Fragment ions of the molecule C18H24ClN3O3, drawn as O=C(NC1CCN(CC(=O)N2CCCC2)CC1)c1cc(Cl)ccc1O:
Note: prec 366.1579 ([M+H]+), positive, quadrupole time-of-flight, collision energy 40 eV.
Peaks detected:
267.0898 42 C13H16ClN2O2+
224.0481 41 C11H11ClNO2+
212.1762 10 C11H22N3O+
195.1501 12 C11H19N2O+
154.9901 28 C7H4ClO2+
113.1082 100 C6H13N2+
96.0815 19 C6H10N+
84.0811 5 C5H10N+
70.0655 65 C4H8N+
